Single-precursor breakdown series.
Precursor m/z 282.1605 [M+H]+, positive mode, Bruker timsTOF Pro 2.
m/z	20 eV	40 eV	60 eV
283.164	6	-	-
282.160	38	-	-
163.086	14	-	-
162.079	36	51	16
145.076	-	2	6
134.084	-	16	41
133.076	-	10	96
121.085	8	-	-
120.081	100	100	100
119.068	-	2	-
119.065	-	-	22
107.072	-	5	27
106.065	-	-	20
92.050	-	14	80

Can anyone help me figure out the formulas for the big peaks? 162.079 C9H10N2O+, 134.084 C8H10N2+, 133.076 C8H9N2+, 120.081 C8H10N+, 107.072 C7H9N+, 106.065 C7H8N+, 92.050 C6H6N+. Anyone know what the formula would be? C17H19N3O. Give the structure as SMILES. Cc1ccnc(C(C)Nc2ccc3c(c2)CCC(=O)N3)c1.
